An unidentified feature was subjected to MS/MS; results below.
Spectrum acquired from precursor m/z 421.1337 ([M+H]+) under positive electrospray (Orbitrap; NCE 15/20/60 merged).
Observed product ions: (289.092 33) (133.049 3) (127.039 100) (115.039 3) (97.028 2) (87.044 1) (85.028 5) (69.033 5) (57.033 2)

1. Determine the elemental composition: C17H24O12
2. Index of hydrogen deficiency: 6
3. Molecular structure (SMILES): Cc1occc(=O)c1OC1OC(COC2OCC(O)(CO)C2O)C(O)C(O)C1O
